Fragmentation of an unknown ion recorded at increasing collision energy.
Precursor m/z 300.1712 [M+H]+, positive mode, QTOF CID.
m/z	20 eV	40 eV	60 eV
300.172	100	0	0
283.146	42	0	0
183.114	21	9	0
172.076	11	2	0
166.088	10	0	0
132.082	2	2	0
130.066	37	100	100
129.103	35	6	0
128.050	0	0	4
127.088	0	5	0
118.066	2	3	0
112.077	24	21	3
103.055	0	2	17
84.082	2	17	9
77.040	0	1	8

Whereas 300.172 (C17H22N3O2+) is the most intense fragment under gentle conditions, 130.066 (C9H8N+) prevails under harsh ones.
Question: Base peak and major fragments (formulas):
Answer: 283.146 C17H19N2O2+; 183.114 C9H15N2O2+; 172.076 C11H10NO+; 130.066 C9H8N+; 129.103 C6H13N2O+; 112.077 C6H10NO+; 84.082 C5H10N+
Question: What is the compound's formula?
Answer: C17H21N3O2
Question: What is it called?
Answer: 1-[3-(1H-indol-1-yl)propanoyl]piperidine-3-carboxamide
Question: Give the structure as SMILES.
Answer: NC(=O)C1CCCN(C(=O)CCn2ccc3ccccc32)C1
